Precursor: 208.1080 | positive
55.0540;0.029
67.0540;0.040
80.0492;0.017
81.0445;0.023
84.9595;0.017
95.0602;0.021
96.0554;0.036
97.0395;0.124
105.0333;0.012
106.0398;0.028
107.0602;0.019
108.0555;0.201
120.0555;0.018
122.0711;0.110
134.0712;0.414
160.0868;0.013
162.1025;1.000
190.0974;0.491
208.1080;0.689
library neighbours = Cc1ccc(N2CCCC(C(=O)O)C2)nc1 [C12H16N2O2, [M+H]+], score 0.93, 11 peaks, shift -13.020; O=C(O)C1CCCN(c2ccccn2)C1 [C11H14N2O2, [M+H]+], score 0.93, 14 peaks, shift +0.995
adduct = [M+H]+
neutral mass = 207.1008
formula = C10H13N3O2
fragments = 190.0974 C10H12N3O+, 162.1025 C9H12N3+, 134.0712 C7H8N3+
neutral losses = H2O (water) to 190.0974; CH2O2 (formic acid (or H2O + CO)) to 162.1025
groups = carboxylic acid, piperidine, pyrimidine
smiles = O=C(O)C1CCCN(c2ncccn2)C1
instrument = Orbitrap ID-X
collision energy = NCE 20/30/60 merged
